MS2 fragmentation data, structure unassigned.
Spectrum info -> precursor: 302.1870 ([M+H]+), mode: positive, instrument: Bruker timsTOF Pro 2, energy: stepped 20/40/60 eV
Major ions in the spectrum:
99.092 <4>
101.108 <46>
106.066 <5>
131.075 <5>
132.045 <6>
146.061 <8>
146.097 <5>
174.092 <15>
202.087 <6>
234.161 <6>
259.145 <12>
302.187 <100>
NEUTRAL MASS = 301.1790
PRECURSOR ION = C17H24N3O2+
FRAGMENTS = 259.145 C15H19N2O2+; 174.092 C11H12NO+; 101.108 C5H13N2+
FORMULA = C17H23N3O2
RDBE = 8
GROUPS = amide, tertiary amine, benzene ring, piperazine
SMILES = CN1CCN(C(=O)Cc2cccc(NC(=O)C3CC3)c2)CC1
